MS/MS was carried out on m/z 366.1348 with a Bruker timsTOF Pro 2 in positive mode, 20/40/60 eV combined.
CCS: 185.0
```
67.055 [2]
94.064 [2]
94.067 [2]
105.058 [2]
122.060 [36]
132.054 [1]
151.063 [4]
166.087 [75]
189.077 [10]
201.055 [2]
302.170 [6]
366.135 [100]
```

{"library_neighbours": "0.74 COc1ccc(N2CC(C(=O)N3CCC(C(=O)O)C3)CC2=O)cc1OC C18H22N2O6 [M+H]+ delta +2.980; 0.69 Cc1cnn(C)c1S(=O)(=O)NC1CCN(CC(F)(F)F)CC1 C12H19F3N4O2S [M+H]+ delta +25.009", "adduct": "[M+Na]+", "candidate_formulas": "C16H25NO5S (+0.7 ppm), C15H23FN3O3P (-1.5 ppm), C12H25NO10 (-6.6 ppm), C12H16F3N9 (-7.3 ppm), C12H21N7O3S (+8.5 ppm); 49 CHNOPSFCl formulas within 10 ppm", "formula": "C16H25NO5S", "fragments": "166.087 C9H12NO2+; 151.063 C8H9NO2+; 122.060 C7H8NO+", "rdbe": "5", "smiles": "COc1cc(C)c(NS(=O)(=O)CCOCC2CCC2)cc1OC"}
